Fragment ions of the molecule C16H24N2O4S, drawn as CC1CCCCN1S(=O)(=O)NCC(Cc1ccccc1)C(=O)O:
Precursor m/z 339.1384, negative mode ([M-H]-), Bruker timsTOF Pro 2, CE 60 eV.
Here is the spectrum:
-----
77.966   140,
78.974   147,
79.958   1000,
80.966   328,
96.960   44,
107.977   818,
177.069   42
-----
